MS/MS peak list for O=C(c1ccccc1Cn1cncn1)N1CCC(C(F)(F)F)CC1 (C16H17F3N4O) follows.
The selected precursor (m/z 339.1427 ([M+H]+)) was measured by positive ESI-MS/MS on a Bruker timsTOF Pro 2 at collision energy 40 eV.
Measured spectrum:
+++ 30-100%	270.110 [C14H15F3NO+], 119.050 [C8H7O+]
++ 5-30%	91.055, 186.068 [C10H8N3O+], 137.041
+ 0-5%	159.056, 152.069 [C6H9F3N+], 146.061 [C9H8NO+]
CCS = 178.1
